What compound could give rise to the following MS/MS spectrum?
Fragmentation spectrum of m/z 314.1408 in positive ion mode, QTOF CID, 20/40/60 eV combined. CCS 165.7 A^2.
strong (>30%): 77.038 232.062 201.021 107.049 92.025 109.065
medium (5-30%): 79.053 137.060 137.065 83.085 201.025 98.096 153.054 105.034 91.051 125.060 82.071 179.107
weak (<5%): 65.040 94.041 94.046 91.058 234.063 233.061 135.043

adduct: [M+H]+
formula: C15H23NO4S
smiles: c1c(OC)ccc(OC)c1S(=O)(=O)N(C)C1CCCCC1
